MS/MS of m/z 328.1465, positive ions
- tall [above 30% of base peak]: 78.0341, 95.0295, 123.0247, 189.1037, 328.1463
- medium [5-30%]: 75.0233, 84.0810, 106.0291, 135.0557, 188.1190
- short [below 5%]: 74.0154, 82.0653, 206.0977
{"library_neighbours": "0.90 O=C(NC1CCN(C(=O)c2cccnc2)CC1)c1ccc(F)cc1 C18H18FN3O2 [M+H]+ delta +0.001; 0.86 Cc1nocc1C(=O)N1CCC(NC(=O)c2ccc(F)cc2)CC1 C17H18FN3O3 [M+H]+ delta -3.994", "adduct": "[M+H]+", "neutral_mass": "327.1383", "formula": "C18H18FN3O2", "diagnostic_ions": "84.0810 = tetrahydropyridinium (piperidine type)", "smiles": "O=C(NC1CCN(C(=O)c2ccccn2)CC1)c1ccc(F)cc1", "instrument": "Bruker timsTOF Pro 2", "collision_energy": "20/40/60 eV combined", "ccs": "175.2"}
